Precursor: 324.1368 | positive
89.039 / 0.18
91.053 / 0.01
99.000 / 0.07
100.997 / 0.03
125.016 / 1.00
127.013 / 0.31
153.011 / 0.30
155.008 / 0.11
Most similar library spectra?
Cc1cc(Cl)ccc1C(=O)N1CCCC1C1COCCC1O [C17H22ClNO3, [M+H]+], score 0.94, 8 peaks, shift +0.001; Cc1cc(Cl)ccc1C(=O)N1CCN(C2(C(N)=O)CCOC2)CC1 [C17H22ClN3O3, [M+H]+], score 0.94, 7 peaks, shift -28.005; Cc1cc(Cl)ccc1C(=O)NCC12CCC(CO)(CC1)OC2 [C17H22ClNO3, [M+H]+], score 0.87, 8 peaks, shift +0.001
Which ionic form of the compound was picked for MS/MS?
[M+H]+
What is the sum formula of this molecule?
C17H22ClNO3
Which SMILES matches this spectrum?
Cc1c(Cl)cccc1C(=O)N1CCCC1C1COCCC1O
Which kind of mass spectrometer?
Bruker timsTOF Pro 2
Which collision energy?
60 eV
Collision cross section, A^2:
173.0
